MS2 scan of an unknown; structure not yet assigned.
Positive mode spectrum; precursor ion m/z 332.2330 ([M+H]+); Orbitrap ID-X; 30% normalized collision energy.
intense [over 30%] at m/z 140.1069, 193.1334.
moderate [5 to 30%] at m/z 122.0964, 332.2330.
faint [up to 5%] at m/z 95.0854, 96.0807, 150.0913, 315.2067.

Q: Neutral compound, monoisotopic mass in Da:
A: 331.2260
Q: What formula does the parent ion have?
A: C19H30N3O2+
Q: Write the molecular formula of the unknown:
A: C19H29N3O2
Q: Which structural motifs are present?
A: amide; methoxy; secondary amine; aniline nitrogen; benzene ring; piperidine; piperazine
Q: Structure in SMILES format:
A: COc1cccc(N2CCN(C(=O)CCC3CCNCC3)CC2)c1
